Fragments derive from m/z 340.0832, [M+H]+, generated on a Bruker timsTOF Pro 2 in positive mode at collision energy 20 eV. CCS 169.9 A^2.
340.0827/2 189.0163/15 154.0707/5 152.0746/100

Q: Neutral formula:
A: C13H16F3NO4S
Q: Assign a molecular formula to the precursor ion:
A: C13H17F3NO4S+
Q: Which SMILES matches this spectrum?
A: CCS(=O)(=O)CCN(C)C(=O)c1ccc(C(F)(F)F)cc1O
